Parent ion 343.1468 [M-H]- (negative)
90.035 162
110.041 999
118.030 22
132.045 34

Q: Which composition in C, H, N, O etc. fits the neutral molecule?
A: C19H21FN2O3
Q: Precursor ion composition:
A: C19H20FN2O3-
Q: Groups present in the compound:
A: amide, benzene ring, aryl fluoride
Q: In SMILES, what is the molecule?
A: CCOc1ccccc1C(CC(=O)Nc1ccccc1F)NC(C)=O
Q: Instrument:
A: Bruker timsTOF Pro 2
Q: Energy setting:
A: 60 eV
Q: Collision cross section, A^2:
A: 183.1
